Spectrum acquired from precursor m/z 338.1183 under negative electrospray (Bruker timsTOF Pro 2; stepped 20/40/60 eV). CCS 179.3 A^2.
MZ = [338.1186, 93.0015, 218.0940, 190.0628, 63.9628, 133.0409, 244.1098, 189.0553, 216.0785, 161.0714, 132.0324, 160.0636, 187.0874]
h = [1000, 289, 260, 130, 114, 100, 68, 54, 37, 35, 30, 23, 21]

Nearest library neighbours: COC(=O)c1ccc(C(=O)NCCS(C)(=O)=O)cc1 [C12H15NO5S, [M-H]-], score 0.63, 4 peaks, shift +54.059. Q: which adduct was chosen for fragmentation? [M-H]-. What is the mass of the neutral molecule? 339.1253. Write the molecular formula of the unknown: C15H21N3O4S. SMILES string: CCn1c(=O)[nH]c2ccc(C(=O)N(C)CCS(=O)(=O)CC)cc21. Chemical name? N-[2-(ethanesulfonyl)ethyl]-3-ethyl-N-methyl-2-oxo-2,3-dihydro-1H-1,3-benzodiazole-5-carboxamide.
